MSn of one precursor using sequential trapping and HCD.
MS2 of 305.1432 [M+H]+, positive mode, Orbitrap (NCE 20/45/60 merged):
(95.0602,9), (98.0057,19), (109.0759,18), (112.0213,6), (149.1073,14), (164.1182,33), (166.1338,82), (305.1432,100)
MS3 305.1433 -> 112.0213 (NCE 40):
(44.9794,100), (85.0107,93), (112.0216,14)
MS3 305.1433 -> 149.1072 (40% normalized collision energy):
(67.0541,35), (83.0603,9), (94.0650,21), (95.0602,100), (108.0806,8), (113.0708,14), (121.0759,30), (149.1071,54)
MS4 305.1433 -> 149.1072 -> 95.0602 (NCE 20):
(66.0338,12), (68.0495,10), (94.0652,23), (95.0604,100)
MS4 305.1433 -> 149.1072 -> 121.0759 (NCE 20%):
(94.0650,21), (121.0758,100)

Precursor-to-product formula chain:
C15H21N4OS+ -(C10H15N3O)-> C5H6NS+
C15H21N4OS+ -(C6H8N2OS)-> C9H13N2+ -(C4H6)-> C5H7N2+
C15H21N4OS+ -(C6H8N2OS)-> C9H13N2+ -(C2H4)-> C7H9N2+
Based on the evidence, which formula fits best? C15H20N4OS. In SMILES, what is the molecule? Cc1cc(C2CCN(C(=O)CCc3cncs3)CC2)n[nH]1.
